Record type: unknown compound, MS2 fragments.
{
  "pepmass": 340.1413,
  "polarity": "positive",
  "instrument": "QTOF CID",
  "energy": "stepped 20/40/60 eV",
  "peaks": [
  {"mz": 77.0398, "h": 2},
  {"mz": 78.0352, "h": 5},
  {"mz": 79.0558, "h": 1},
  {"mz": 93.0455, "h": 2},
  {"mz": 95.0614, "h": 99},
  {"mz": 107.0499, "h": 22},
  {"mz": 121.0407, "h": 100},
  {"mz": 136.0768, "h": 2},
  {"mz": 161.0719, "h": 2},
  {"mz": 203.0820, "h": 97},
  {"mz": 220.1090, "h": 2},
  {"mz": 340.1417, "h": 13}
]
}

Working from [M+H]+: M = 340.1413 - 1.0073 = 339.1340 Da.
Against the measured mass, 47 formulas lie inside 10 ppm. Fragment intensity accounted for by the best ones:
C14H18FN5O4 -0.8 ppm, 100%
C15H22N3O4P -2.3 ppm, 100%
C17H17N5O3 +2.6 ppm, 100%
Result: C17H17N5O3 (+2.6 ppm, RDBE 12). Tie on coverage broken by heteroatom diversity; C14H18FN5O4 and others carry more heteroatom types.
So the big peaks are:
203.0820 C11H11N2O2+, loss of C6H7N3O
121.0407 C6H5N2O+, loss of C11H13N3O2
107.0499 C7H7O+, loss of C10H11N5O2
95.0614 C5H7N2+, loss of C12H11N3O3
78.0352 C5H4N+, loss of C12H14N4O3
Hit: 3-[(2-methoxyphenyl)(5-methyl-1,2,4-oxadiazol-3-yl)methyl]-1-(pyridin-4-yl)urea, C17H17N5O3, COc1ccccc1C(NC(=O)Nc1ccncc1)c1noc(C)n1
